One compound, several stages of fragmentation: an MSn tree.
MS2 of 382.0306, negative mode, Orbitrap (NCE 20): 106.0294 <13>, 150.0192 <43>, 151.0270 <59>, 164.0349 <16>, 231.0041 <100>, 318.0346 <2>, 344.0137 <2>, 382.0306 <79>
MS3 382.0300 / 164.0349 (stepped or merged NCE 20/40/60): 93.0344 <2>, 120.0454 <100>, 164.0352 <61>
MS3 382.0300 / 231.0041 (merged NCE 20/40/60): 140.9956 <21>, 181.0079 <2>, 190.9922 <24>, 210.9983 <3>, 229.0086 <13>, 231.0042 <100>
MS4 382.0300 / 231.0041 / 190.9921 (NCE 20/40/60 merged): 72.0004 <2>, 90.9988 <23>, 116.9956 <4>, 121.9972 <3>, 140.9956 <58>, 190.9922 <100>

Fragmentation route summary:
C15H7F7NO3-, minus C7HF7 gives C8H6NO3-
C15H7F7NO3-, minus C7H5NO3 gives C8H2F7-
{"adduct": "[M-H]-", "formula": "C15H8F7NO3", "name": "Nelonemdaz", "smiles": "FC(F)(F)c1c(F)c(F)c(CNc2ccc(O)c(C(=O)O)c2)c(F)c1F"}
